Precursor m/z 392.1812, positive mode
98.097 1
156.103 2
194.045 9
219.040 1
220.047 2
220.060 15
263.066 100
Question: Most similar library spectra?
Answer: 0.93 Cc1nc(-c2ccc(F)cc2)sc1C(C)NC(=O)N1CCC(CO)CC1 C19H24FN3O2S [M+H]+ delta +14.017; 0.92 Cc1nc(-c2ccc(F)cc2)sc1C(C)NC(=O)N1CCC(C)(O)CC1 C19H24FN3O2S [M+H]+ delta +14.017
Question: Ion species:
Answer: [M+H]+
Question: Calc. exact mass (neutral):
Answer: 391.1730
Question: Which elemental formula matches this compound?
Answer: C20H26FN3O2S
Question: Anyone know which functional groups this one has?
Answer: methoxy; urea; benzene ring; piperidine; thiazole; aryl fluoride
Question: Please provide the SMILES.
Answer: COCC1CCN(C(=O)NC(C)c2sc(-c3ccc(F)cc3)nc2C)CC1
Question: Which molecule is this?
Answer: N-{1-[2-(4-fluorophenyl)-4-methyl-1,3-thiazol-5-yl]ethyl}-4-(methoxymethyl)piperidine-1-carboxamide
Question: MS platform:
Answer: Bruker timsTOF Pro 2
Question: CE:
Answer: 40 eV
Question: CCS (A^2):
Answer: 200.5
